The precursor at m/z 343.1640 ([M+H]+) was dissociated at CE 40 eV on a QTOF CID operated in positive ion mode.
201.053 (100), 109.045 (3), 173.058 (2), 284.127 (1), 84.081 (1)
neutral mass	342.1555
candidate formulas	C14H23ClN6O2 (-1.1 ppm), C17H21F3N2O2 (+3.5 ppm), C7H19F5N8O2 (+4.7 ppm); 53 CHNOPSFCl formulas within 10 ppm
formula	C17H21F3N2O2
fragments	201.053 C10H8F3O+
name	2-{1-[4-(3,3,3-trifluoropropyl)benzoyl]piperidin-2-yl}acetamide
smiles	C(Cc1ccc(C(=O)N2CCCCC2CC(N)=O)cc1)C(F)(F)F
